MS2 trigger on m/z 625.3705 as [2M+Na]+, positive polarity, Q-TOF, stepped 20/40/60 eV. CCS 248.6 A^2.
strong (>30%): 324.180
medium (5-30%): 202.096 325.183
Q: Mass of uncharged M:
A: 301.1903
Q: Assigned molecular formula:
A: C16H23N5O
Q: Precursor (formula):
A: C32H46N10NaO2+
Q: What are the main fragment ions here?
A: 324.180 C16H23N5NaO+
Q: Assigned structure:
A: CC(C)Cn1ccnc1CNC(=O)N(C)Cc1ccncc1
